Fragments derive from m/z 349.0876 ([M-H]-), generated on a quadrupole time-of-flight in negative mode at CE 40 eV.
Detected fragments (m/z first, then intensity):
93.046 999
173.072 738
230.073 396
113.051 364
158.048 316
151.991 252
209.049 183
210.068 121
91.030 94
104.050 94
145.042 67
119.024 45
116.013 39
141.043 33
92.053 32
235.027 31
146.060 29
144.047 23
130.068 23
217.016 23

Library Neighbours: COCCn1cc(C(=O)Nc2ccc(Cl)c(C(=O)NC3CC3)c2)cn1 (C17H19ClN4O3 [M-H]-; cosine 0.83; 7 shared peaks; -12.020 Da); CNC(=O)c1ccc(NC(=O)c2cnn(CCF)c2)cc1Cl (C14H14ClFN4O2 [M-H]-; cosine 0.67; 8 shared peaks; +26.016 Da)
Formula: C16H16ClFN4O2
Precursor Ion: C16H15ClFN4O2-
Fragments: 230.073 C12H9FN3O-; 173.072 C10H9N2O-; 151.991 C7H3ClNO-; 113.051 C5H6FN2-; 93.046 C5H5N2-
Smiles: O=C(Nc1ccc(Cl)c(C(=O)NC2CC2)c1)c1cnn(CCF)c1
